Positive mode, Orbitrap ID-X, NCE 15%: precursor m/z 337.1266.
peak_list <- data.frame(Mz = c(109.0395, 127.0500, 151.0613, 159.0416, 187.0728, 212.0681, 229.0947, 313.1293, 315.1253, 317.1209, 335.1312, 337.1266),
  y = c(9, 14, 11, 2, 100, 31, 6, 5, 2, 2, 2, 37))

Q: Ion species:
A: [M+H]+
Q: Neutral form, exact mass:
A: 336.1198
Q: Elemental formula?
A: C16H15F3N4O
Q: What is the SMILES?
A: Cc1cc(-c2nc(C(C)(C)c3cccc(C(F)(F)F)c3)no2)n[nH]1
